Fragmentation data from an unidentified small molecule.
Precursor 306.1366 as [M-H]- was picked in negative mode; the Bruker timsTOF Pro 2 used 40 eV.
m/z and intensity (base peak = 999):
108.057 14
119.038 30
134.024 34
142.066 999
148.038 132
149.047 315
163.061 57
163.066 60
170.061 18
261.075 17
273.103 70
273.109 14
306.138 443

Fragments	149.047 C6H5N4O-; 148.038 C6H4N4O-; 142.066 C10H8N-
Formula	C17H17N5O
Rdbe	12
Name	N-[4-(dimethylamino)pyrimidin-5-yl]-4-methylquinoline-6-carboxamide
Smiles	Cc1ccnc2ccc(C(=O)Nc3cncnc3N(C)C)cc12
